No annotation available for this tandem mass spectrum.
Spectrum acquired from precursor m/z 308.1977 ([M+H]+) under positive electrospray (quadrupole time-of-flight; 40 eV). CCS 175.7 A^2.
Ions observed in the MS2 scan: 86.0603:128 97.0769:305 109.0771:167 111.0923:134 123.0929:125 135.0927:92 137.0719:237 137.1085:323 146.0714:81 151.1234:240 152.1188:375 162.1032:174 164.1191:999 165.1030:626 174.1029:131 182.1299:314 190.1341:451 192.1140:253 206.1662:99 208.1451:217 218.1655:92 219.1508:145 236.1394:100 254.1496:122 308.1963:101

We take [M+H]+, so the intact neutral weighs 308.1977 - 1.0073 = 307.1904 Da.
14 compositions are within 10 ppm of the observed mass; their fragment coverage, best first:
C16H25N3O3 +2.7 ppm, 100%
C14H22FN7 -5.4 ppm, 96%
C9H22FN9O2 +7.7 ppm, 61%
A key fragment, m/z 236.1394, matches C12H18N3O2+ derived from C16H25N3O3 and has no counterpart in C14H22FN7.
Most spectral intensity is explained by C16H25N3O3; it sits at +2.7 ppm with RDBE 6.
Assigned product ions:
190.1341 C11H16N3+, loss of C5H10O3
165.1030 C9H13N2O+, loss of C7H13NO2
164.1191 C9H14N3+, loss of C7H12O3
152.1188 C8H14N3+, loss of C8H12O3
137.1085 C8H13N2+, loss of C8H13NO3
Explained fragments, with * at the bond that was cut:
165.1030 *C1CCOC1c1nccn1CC
The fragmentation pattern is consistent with CCn1ccnc1C1OCCC1NC(=O)C(C)OCC1CC1, formula C16H25N3O3.
